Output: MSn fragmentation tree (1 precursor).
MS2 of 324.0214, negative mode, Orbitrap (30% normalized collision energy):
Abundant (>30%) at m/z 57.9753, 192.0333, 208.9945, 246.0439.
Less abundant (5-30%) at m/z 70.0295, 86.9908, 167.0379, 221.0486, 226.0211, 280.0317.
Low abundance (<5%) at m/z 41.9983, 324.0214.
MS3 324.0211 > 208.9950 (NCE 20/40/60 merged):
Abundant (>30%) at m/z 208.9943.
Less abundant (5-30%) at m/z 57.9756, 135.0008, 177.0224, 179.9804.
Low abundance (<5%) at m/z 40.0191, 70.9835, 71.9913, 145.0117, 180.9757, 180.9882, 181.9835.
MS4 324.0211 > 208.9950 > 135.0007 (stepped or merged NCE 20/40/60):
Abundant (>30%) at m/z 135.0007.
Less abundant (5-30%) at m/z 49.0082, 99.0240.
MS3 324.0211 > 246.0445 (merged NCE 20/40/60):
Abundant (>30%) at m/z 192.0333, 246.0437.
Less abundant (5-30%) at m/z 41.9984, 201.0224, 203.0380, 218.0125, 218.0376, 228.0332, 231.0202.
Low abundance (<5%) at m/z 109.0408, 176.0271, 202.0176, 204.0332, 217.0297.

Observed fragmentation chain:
C13H11ClN3O3S- -(C4H5NO3)-> C9H6ClN2S- -(CH2N2S)-> C8H4Cl-
C13H11ClN3O3S- -(CH2O2S)-> C12H9ClN3O-
Adduct: [M-H]-
Formula: C13H12ClN3O3S
Smiles: CC(=NNC1=NC(=O)C(CC(=O)O)S1)c1ccc(Cl)cc1
